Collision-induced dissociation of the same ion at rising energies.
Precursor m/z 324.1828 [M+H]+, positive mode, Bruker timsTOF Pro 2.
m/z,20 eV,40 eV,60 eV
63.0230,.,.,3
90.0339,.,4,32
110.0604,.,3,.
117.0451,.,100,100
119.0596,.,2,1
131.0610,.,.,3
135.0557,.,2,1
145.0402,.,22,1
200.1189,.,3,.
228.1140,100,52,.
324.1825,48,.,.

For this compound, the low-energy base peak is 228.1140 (C13H14N3O+) and the high-energy base peak is 117.0451 (C7H5N2+).
1. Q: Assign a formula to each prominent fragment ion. 228.1140 C13H14N3O+, 145.0402 C8H5N2O+, 117.0451 C7H5N2+, 90.0339 C6H4N+
2. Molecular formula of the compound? C18H21N5O
3. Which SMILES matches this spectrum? Cc1cc(C)n(CC2CCCN2C(=O)c2ccc(C#N)c(C)n2)n1
